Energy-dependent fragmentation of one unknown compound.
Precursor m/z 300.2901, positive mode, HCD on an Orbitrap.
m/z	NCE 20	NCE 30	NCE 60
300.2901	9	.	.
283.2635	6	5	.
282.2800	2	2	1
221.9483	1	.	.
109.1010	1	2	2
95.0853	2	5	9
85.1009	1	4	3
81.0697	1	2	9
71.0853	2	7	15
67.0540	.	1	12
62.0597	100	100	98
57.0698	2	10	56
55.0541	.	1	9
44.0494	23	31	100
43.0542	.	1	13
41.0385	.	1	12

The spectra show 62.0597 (C2H8NO+) as the strongest signal at low energy, with 44.0494 (C2H6N+) taking its place at high energy.
Which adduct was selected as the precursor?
[M+H]+
Can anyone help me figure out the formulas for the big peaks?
71.0853 C5H11+; 67.0540 C5H7+; 62.0597 C2H8NO+; 57.0698 C4H9+; 44.0494 C2H6N+; 43.0542 C3H7+; 41.0385 C3H5+
Formula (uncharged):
C18H37NO2
Structure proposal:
CCCCCCCCCCCCCCCC(=O)NCCO
Compound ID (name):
Palmitoylethanolamide
Known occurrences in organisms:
Caenorhabditis elegans
